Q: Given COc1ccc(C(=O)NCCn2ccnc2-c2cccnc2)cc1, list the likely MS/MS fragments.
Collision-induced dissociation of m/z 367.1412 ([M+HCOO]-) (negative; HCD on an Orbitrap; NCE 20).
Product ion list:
44.998	55
144.056	100
321.136	66
